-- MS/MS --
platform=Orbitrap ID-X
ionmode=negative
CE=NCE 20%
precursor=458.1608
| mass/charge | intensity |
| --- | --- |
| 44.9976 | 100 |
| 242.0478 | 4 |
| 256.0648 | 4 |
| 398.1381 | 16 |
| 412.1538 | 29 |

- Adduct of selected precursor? [M+HCOO]-
- Formula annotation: C18H27N3O6S
- Top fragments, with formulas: 412.1538 C18H26N3O6S-; 398.1381 C17H24N3O6S-; 256.0648 C11H14NO4S-
- Predicted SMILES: C1CN(CCNC(=O)c2cc(S(=O)(=O)N3CCOCC3)ccc2OC)CCO1
- Common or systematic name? 2-methoxy-N-[2-(4-morpholinyl)ethyl]-5-(4-morpholinylsulfonyl)benzamide
